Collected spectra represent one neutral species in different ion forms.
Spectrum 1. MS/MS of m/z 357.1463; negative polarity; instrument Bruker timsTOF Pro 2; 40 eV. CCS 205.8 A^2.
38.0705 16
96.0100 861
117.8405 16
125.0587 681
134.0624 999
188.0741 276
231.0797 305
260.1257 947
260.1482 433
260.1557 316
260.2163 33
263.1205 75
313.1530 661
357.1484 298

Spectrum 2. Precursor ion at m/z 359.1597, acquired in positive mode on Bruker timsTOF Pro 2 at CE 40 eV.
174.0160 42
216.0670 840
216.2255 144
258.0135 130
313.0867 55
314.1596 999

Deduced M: 358.1536 from 357.1463 as [M-H]-; 358.1524 from 359.1597 as [M+H]+.
FORMULA	C19H22N2O5
FRAGMENTS	from the [M+H]+ precursor, 314.1596 C18H22N2O3+
SMILES	O=C1CC(Cc2ccc(C(=O)NC3CCC(C(=O)O)CC3)cc2)C(=O)N1
NAME	4-{4-[(2,5-dioxopyrrolidin-3-yl)methyl]benzamido}cyclohexane-1-carboxylic acid
